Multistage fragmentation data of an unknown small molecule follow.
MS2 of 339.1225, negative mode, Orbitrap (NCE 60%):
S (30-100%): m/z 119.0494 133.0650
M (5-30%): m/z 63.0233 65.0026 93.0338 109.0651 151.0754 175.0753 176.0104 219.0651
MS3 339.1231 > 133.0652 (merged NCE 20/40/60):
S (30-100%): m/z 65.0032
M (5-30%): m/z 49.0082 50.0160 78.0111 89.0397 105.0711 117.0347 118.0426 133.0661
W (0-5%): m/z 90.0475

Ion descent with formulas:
C20H19O5- -(C11H10O4)-> C9H9O-
What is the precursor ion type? [M-H]-
Molecular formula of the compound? C20H20O5
What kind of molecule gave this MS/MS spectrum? Phenylpropanoids and polyketides / Flavonoids
Which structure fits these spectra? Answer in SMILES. CC(C)=CCc1c(O)cc(O)c2c1OC(c1ccc(O)cc1)CC2=O
Record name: 8-Prenylnaringenin
